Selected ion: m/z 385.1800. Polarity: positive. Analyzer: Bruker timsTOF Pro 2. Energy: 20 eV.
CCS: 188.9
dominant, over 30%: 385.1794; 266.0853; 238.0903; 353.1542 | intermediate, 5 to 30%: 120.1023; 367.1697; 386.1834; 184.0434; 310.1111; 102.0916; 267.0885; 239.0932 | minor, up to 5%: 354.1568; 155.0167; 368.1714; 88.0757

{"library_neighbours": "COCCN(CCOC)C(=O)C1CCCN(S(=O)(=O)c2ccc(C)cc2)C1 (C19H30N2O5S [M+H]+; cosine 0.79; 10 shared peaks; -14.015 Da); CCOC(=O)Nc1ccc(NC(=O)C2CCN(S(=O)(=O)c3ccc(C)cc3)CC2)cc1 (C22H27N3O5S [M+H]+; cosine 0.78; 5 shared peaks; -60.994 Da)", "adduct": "[M+H]+", "neutral_mass": "384.1719", "formula": "C18H28N2O5S", "precursor_ion": "C18H29N2O5S+", "fragments": "353.1542 C17H25N2O4S+, 266.0853 C13H16NO3S+, 238.0903 C12H16NO2S+", "neutral_losses": "CH4O (methanol) to 353.1542", "smiles": "COCCN(CCO)C(=O)C1CCN(S(=O)(=O)c2ccc(C)cc2)CC1"}
